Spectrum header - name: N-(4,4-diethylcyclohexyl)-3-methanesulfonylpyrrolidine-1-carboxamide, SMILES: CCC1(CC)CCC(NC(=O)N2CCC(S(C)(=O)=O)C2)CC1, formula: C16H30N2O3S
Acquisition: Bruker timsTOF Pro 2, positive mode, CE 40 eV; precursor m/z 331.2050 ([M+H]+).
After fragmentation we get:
mz = [70.067, 83.087, 121.032, 150.059, 176.038]
intensity = [6, 2, 5, 100, 11]
